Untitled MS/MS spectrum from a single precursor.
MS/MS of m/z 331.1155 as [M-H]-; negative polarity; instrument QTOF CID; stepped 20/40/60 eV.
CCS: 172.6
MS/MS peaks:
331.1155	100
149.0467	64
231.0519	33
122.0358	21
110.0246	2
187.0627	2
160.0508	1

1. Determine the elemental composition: C14H16N6O4
2. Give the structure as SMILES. NC(=O)C1CN(C(=O)CCC(=O)Nc2ccc3[nH]c(=O)[nH]c3n2)C1
